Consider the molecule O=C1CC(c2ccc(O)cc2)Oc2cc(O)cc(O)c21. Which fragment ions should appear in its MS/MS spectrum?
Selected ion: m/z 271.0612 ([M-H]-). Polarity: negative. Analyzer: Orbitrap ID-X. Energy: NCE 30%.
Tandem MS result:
+++, > 30 % at m/z 151.003 [C7H3O4-] 119.050 [C8H7O-] 271.060 [C15H11O5-].
++, 5–30 % at m/z 107.013 [C6H3O2-] 93.034 [C6H5O-] 177.019 [C9H5O4-] 83.013.
+, ≤ 5 % at m/z 169.014 165.019 [C8H5O4-] 65.003 63.024 [C5H3-].
